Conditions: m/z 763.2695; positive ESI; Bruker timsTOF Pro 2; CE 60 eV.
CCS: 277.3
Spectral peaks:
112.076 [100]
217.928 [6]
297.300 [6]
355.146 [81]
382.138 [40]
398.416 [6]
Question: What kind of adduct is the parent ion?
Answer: [2M+H]+
Question: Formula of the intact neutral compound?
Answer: C18H18F3N3O3
Question: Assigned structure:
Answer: Cc1oc(-c2cccc(C(F)(F)F)c2)nc1C(=O)N1CCNC(=O)C1(C)C
